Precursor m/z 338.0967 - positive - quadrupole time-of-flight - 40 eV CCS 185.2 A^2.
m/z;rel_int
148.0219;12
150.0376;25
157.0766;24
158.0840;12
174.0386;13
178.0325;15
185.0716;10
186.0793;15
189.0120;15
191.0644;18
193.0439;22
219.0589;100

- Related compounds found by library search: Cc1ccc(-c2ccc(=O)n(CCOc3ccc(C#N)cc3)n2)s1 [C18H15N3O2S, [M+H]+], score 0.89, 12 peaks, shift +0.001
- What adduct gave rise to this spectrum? [M+H]+
- Determine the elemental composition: C18H15N3O2S
- Molecular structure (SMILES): c1(C)ccc(-c2ccc(=O)n(CCOc3cccc(C#N)c3)n2)s1
